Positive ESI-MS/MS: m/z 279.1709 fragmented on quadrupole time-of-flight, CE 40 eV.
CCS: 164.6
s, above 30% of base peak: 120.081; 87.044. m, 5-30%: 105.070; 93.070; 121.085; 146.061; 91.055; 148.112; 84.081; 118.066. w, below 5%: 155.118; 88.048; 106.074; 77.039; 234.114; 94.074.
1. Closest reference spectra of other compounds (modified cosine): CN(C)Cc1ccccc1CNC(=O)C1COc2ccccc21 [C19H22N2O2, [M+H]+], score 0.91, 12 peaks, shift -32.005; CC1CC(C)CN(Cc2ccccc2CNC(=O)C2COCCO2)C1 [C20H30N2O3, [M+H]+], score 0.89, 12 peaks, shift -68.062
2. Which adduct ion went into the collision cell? [M+H]+
3. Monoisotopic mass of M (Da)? 278.1630
4. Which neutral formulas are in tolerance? C8H22N8OS (-0.4 ppm), C15H22N2O3 (+2.1 ppm), C13H19FN6 (-6.8 ppm), C8H19FN8O2 (+7.6 ppm), C15H25ClF2 (+8.4 ppm); 12 CHNOPSFCl formulas within 10 ppm
5. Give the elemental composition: C15H22N2O3
6. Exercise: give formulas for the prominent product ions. 120.081 C8H10N+; 105.070 C8H9+; 87.044 C4H7O2+
7. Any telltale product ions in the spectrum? 91.055 = benzyl/tropylium; 77.039 = phenyl
8. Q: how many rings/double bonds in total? 6
9. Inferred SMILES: CN(C)Cc1ccccc1CNC(=O)C1COCCO1
